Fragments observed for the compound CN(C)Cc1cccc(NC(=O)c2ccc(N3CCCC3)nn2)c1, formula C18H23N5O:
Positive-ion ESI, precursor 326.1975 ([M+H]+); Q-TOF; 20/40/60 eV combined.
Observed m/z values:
# peak_mz,rel. int.,annotation
281.140,1.00,C16H17N4O+
326.198,0.58,C18H24N5O+
253.134,0.29,
252.126,0.24,C14H14N5+
176.082,0.16,C9H10N3O+
158.061,0.09,C10H8NO+
184.077,0.08,
120.081,0.08,C8H10N+
148.078,0.08,
251.118,0.07,
212.084,0.07,C12H10N3O+
Collision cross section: 192.2
